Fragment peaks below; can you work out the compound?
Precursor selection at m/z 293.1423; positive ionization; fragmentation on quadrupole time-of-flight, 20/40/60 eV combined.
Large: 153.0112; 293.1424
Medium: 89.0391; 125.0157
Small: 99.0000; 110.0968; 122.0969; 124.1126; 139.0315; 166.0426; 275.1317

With [M+H]+ as the ion type, we get M = 293.1423 - 1.0073 = 292.1350.
formula_candidates=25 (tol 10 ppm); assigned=C16H21ClN2O; error=+2.7 ppm; rdbe=7
What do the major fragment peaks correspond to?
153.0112 C8H6ClO+, loss of C8H16N2
125.0157 C7H6Cl+, loss of C9H16N2O; chlorobenzyl
124.1126 C8H14N+, loss of C8H8ClNO
89.0391 C7H5+, loss of C9H17ClN2O
Which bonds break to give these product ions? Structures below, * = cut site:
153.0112 *C(=O)c1ccc(C)cc1Cl
125.0157 *c1ccc(C)cc1Cl
124.1126 *CC1CCN(C2CC2)C1
89.0391 *c1ccc(C)cc1*
Output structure Cc1ccc(C(=O)NCC2CCN(C3CC3)C2)c(Cl)c1, formula C16H21ClN2O.
